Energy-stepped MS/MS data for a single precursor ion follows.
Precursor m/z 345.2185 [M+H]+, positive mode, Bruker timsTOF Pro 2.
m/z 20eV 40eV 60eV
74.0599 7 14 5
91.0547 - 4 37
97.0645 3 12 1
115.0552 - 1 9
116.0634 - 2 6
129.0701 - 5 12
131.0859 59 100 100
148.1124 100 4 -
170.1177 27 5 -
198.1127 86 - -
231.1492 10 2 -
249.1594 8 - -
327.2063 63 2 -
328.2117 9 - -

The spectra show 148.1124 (C10H14N+) as the strongest signal at low energy, with 131.0859 (C10H11+) taking its place at high energy.
FRAGMENTS: 327.2063 C20H27N2O2+; 231.1492 C14H19N2O+; 198.1127 C10H16NO3+; 170.1177 C9H16NO2+; 148.1124 C10H14N+; 131.0859 C10H11+; 129.0701 C10H9+; 97.0645 C6H9O+
FORMULA: C20H28N2O3
SMILES: c1cccc2c1CCC2CNC(=O)C(NC(=O)C1CCCC1)C(C)O
